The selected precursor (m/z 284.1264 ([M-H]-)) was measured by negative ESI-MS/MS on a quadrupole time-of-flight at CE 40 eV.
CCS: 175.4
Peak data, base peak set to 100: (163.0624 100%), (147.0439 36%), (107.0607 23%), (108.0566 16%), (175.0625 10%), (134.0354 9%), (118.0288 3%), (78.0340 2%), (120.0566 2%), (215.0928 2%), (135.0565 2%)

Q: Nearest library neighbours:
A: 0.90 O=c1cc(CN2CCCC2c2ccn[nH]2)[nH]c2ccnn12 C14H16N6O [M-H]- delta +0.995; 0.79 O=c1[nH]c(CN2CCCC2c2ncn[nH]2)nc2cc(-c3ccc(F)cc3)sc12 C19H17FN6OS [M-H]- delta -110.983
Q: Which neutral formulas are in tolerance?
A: C9H20FN3O6 (+0.2 ppm), C13H15N7O (-0.5 ppm), C15H18F3NO (-1.3 ppm), C10H24NO6P (-1.6 ppm); 24 CHNOPSFCl formulas within 10 ppm
Q: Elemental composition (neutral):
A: C13H15N7O
Q: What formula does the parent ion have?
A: C13H14N7O-
Q: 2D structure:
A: c1cc2[nH]c(CN3CCCC3c3ncn[nH]3)cc(=O)n2n1
